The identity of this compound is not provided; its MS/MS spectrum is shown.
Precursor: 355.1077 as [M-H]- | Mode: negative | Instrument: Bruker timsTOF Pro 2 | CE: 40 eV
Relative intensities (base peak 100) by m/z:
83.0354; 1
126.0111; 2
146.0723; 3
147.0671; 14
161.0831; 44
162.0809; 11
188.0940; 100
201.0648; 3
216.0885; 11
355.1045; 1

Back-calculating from [M-H]-, 355.1077 + 1.0073 yields a neutral mass of 356.1150 Da.
Of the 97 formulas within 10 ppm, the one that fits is C17H17ClN6O (-0.7 ppm, RDBE 12).
Fragment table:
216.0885 C10H10N5O-, loss of C7H6ClN
188.0940 C9H10N5-, loss of C8H6ClNO
161.0831 C8H9N4-, loss of C9H7ClN2O
147.0671 C7H7N4-, loss of C10H9ClN2O
Hence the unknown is CCc1cc(NC2CCN(c3cccc(Cl)c3)C2=O)n2ncnc2n1, corresponding to C17H17ClN6O.
